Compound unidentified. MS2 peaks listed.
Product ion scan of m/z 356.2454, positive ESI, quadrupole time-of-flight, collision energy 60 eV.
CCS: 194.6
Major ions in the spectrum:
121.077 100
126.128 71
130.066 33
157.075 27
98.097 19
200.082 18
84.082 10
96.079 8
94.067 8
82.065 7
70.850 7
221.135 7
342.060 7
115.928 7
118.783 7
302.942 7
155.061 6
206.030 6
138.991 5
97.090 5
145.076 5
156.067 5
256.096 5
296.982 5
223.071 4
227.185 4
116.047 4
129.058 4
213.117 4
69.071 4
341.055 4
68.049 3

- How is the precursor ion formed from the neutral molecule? [M+H]+
- So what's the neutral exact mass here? 355.2372
- State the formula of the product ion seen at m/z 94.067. C6H8N+
- Which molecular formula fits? C20H29N5O
- Translate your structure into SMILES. c1cn(-c2ccccc2CNC(=O)N(C)C2CCN(CC)CC2C)cn1
